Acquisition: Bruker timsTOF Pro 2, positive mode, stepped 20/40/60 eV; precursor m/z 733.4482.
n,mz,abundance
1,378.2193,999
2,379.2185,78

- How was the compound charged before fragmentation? [2M+Na]+
- Exact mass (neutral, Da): 355.2293
- Formula: C18H33N3O2S
